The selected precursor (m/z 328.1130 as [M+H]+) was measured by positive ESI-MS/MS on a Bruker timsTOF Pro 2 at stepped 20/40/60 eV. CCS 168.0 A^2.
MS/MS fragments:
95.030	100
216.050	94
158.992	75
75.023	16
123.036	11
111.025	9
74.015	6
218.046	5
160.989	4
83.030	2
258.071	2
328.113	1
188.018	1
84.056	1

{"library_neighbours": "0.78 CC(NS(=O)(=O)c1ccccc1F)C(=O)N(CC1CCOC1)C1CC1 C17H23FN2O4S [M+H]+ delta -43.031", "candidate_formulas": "C14H18FN3O3S (+1.3 ppm), C14H21N3O2S2 (-5.5 ppm), C13H21Cl2F2N3 (-7.1 ppm), C11H22NO8P (-7.9 ppm), C11H20Cl2FN5O (+8.7 ppm); 56 CHNOPSFCl formulas within 10 ppm", "formula": "C14H18FN3O3S", "fragments": "216.050 C9H11FNO2S+; 158.992 C6H4FO2S+; 95.030 C6H4F+; 75.023 C6H3+", "smiles": "n1oc(CCC)nc1CN(CC)S(=O)(=O)c1ccccc1F"}
